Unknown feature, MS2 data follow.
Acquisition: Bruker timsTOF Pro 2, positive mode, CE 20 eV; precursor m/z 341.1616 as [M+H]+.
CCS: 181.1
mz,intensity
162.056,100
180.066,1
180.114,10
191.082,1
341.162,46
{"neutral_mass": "340.1535", "precursor_ion": "C18H21N4O3+", "fragments": "180.114 C9H14N3O+; 162.056 C9H8NO2+", "formula": "C18H20N4O3", "rdbe": "11", "groups": "amide; pyridine; pyrrolidine", "smiles": "C1CC2(c3nnc(C)o3)C1CCN2C(=O)c1ccc(C2CC2)nc1O"}
